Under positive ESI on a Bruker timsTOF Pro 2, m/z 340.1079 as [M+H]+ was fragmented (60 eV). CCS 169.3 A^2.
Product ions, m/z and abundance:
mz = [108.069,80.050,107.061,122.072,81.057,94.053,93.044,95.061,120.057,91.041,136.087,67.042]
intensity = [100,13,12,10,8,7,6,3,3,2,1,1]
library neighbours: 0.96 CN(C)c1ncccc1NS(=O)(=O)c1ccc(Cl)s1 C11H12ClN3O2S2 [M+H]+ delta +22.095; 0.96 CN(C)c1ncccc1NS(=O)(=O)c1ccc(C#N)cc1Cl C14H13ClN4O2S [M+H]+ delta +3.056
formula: C13H17N5O4S
fragments: 122.072 C6H8N3+; 108.069 C6H8N2+; 107.061 C6H7N2+; 94.053 C5H6N2+; 80.050 C5H6N+
smiles: CN(C)c1ncccc1NS(=O)(=O)c1cn(C)c(=O)n(C)c1=O
